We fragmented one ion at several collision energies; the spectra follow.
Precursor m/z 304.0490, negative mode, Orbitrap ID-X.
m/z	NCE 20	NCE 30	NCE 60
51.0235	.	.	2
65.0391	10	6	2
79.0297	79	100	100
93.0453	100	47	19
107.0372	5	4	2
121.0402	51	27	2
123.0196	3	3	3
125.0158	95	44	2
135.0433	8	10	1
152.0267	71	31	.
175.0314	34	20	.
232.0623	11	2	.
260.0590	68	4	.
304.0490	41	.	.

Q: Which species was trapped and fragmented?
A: [M-H]-
Q: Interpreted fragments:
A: 260.0590 C13H11ClN3O-, 152.0267 C8H7ClN-, 125.0158 C7H6Cl-, 121.0402 C6H5N2O-, 79.0297 C4H3N2-
Q: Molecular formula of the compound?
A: C14H12ClN3O3
Q: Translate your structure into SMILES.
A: O=C(O)CN(Cc1ccc(Cl)cc1)C(=O)c1ccnnc1
